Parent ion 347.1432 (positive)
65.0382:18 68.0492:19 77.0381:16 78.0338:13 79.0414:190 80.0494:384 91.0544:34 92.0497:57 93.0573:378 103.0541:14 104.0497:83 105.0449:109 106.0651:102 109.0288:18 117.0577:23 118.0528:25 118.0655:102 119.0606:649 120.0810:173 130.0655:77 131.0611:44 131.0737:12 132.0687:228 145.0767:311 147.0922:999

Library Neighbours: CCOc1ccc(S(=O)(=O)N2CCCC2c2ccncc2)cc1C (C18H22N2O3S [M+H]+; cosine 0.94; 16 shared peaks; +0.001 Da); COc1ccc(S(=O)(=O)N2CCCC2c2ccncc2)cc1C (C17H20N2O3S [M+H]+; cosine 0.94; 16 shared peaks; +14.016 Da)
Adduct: [M+H]+
Neutral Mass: 346.1351
Candidate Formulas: C18H22N2O3S (+2.3 ppm), C21H18F4 (+4.2 ppm), C9H27N6O2PS2 (-4.4 ppm), C12H22ClF3N4O2 (-7.0 ppm); 78 CHNOPSFCl formulas within 10 ppm
Formula: C18H22N2O3S
Rdbe: 9
Smiles: C1CC(c2ccncc2)N(S(=O)(=O)c2ccc(OCCC)cc2)C1
Instrument: Bruker timsTOF Pro 2
Collision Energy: 60 eV
Ccs: 190.9
